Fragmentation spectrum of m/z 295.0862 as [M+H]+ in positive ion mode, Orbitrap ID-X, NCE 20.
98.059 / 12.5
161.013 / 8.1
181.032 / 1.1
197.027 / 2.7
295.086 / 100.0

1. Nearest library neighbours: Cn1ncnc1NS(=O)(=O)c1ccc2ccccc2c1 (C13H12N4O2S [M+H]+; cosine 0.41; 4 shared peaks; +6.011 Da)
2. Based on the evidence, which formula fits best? C12H14N4O3S
3. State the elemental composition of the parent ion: C12H15N4O3S+
4. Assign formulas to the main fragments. 161.013 C3H5N4O2S+; 98.059 C3H6N4+
5. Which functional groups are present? sulfonamide; benzene ring
6. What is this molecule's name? N-(1-methyl-1H-1,2,3-triazol-5-yl)-3,4-dihydro-2H-1-benzopyran-6-sulfonamide
7. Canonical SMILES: C1CCc2cc(S(=O)(=O)Nc3cnnn3C)ccc2O1
